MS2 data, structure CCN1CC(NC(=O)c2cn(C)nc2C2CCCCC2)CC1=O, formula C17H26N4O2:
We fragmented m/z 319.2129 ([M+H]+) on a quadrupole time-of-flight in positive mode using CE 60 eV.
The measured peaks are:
big peaks:
112.076 [C6H10NO+]	84.045 [C4H6NO+]
mid-size peaks:
173.108 [C11H13N2+]	123.056 [C6H7N2O+]	109.041 [C5H5N2O+]	84.081 [C5H10N+]
small peaks:
95.061 [C5H7N2+]	83.061 [C4H7N2+]
